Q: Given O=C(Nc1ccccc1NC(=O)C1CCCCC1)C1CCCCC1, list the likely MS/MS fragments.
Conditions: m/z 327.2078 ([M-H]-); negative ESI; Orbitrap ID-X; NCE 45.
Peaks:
#ProductMz,relative abundance
107.061,34
199.123,9
217.134,100
327.207,8
